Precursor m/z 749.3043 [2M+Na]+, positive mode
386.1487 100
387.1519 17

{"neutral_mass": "363.1583", "formula": "C21H21N3O3", "instrument": "Bruker timsTOF Pro 2", "collision_energy": "40 eV", "ccs": "286.6"}
